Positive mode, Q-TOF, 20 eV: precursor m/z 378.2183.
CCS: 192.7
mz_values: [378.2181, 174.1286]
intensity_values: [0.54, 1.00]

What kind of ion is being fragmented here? [M+H]+
Top-ranked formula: C23H27N3O2
Main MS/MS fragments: 174.1286 C12H16N+
Mass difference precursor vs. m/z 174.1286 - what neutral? C11H12N2O2
Compound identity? N-[2-(2-oxopyrrolidin-1-yl)phenyl]-2-(3-phenylpyrrolidin-1-yl)propanamide
Deduced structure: CC(C(=O)Nc1ccccc1N1CCCC1=O)N1CCC(c2ccccc2)C1
